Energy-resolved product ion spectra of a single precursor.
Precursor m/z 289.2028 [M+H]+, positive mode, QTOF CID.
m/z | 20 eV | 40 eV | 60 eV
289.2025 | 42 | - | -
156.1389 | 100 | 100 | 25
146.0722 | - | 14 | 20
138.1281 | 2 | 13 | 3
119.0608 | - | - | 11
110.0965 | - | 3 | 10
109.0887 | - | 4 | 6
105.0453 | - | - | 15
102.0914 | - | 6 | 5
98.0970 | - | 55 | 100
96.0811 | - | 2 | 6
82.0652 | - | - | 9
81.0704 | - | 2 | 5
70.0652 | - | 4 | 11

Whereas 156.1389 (C9H18NO+) is the most intense fragment under gentle conditions, 98.0970 (C6H12N+) prevails under harsh ones.
Molecular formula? C16H24N4O. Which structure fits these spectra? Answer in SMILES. CC(O)CN1CCC(CN(C)c2ncccc2C#N)CC1.
